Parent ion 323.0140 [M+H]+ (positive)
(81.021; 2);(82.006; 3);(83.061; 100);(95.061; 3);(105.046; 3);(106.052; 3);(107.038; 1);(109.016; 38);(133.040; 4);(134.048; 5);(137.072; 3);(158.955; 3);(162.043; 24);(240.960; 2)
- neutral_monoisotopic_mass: 322.0065
- What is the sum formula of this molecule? C12H11BrN4O2
- Which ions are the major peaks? 162.043 C8H6N2O2+, 134.048 C7H6N2O+, 83.061 C4H7N2+
- RDBE: 9
- Write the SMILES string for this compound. Cc1cnn(CCc2nc(-c3ccc(Br)o3)no2)c1
- Instrument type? Bruker timsTOF Pro 2
- CE: 40 eV
- CCS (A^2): 163.9
